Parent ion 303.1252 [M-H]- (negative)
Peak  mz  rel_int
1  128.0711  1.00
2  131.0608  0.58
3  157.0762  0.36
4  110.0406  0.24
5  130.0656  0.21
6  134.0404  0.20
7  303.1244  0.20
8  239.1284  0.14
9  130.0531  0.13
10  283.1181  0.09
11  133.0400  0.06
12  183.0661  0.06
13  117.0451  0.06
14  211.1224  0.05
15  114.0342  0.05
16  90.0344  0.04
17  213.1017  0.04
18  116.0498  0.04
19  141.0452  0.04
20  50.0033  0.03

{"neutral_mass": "304.1336", "candidate_formulas": "C12H21ClF4N2 (-1.5 ppm), C15H17FN4O2 (-3.5 ppm), C9H22ClFN4O4 (+3.7 ppm), C13H16F4N4 (+4.5 ppm); 18 CHNOPSFCl formulas within 5 ppm", "formula": "C15H17FN4O2", "class": "Azoles / Triazoles", "smiles": "O=C(O)C1CCN(Cc2cnnn2-c2ccccc2F)CC1", "instrument": "Orbitrap ID-X, MSn scans merged into one pseudo-MS2", "collision_energy": "NCE 20/30/40/60 merged"}
